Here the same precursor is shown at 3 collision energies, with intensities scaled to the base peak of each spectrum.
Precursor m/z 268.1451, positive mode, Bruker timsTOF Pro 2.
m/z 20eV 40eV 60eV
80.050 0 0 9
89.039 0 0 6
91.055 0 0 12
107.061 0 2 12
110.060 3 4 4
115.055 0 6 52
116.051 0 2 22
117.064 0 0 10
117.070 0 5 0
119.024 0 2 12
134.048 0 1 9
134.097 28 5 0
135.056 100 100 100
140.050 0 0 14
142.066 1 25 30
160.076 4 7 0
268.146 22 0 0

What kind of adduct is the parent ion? [M+H]+
Deduce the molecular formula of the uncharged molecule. C16H17N3O
What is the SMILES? c1(C)cnccc1NC(=O)N1CCc2ccccc2C1
Q: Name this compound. N-(3-methylpyridin-4-yl)-1,2,3,4-tetrahydroisoquinoline-2-carboxamide
